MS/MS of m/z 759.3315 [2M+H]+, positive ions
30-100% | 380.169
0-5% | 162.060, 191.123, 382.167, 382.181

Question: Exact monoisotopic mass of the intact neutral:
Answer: 379.1617
Question: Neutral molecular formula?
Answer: C20H26FNO3S
Question: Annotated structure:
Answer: C1CC2CN(C(=O)C3(Cc4cccc(F)c4)CCCCC3)CC2S1(=O)=O
Question: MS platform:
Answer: Bruker timsTOF Pro 2
Question: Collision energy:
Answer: 20 eV
Question: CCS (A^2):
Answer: 253.5
